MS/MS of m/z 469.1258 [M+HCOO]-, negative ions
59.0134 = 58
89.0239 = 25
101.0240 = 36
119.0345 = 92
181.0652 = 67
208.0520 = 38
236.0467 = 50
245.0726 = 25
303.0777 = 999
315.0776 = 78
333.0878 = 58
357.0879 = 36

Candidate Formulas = C11H25FN4O10S (+0.1 ppm), C18H17ClN10O (+0.2 ppm), C15H20N8O5S (-0.3 ppm), C21H25ClO7 (-3.0 ppm); 120 CHNOPSFCl formulas within 5 ppm
Formula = C21H25ClO7
Fragments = 315.0776 C18H16ClO3-, 303.0777 C17H16ClO3-, 119.0345 C4H7O4-
Smiles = CCOc1ccc(Cc2cc(C3(O)OC(CO)C(O)C(O)C3O)ccc2Cl)cc1
Name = Dapagliflozin impurity
Instrument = Orbitrap ID-X
Collision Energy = NCE 15/20/60 merged
